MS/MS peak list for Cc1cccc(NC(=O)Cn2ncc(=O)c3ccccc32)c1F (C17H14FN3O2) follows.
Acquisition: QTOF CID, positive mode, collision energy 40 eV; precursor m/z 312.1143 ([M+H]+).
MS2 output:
91.0545	4
92.0498	7
104.0496	2
111.0610	2
118.0657	2
123.0610	5
132.0447	9
138.0719	30
146.0603	2
147.0561	100
187.0511	4
312.1144	3
